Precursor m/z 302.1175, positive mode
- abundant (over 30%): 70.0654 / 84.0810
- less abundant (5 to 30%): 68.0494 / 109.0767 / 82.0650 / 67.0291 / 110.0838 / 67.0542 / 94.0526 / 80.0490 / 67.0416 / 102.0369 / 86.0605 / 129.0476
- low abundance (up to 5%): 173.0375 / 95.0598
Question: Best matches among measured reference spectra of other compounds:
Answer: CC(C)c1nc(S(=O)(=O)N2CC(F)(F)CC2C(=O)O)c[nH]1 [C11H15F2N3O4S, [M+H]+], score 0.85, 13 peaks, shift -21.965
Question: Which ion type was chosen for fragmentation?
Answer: [M+H]+
Question: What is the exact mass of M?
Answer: 301.1096
Question: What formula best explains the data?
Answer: C12H19N3O4S
Question: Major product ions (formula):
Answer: 110.0838 C6H10N2+; 109.0767 C6H9N2+; 84.0810 C5H10N+; 82.0650 C5H8N+; 70.0654 C4H8N+; 68.0494 C4H6N+; 67.0542 C5H7+; 67.0291 C3H3N2+
Question: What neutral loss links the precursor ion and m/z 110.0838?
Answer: C6H10NO4S
Question: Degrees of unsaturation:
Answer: 5
Question: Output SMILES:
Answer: CC(C)c1ncc(S(=O)(=O)N(CCC(=O)O)C2CC2)[nH]1
Question: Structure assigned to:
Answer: 3-[N-cyclopropyl-2-(propan-2-yl)-1H-imidazole-4-sulfonamido]propanoic acid
Question: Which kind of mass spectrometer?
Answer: Bruker timsTOF Pro 2
Question: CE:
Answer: 60 eV
Question: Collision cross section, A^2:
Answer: 164.3
